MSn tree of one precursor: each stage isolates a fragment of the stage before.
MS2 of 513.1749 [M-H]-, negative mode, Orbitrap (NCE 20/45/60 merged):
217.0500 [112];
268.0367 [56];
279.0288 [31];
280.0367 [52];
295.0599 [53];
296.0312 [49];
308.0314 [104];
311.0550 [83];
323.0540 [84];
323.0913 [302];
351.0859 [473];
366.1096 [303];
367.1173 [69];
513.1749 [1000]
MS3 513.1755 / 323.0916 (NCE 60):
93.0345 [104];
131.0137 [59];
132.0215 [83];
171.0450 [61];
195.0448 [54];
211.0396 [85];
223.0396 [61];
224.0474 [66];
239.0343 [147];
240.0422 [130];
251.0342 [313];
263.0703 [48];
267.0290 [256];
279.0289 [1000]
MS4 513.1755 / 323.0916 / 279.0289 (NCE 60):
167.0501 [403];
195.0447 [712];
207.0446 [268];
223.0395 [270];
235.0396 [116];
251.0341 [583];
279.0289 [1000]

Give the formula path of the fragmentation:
C27H29O10-, minus C8H14O5 gives C19H15O5-, minus C3H8 gives C16H7O5-
{"formula": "C27H30O10", "class": "Flavonoid glycosides", "smiles": "Oc1cc(O)c2c(=O)c(OC3OC(C)C(O)C(O)C3O)c(-c3ccc(OC)cc3)oc2c1CC=C(C)C", "name": "Baohuoside I"}
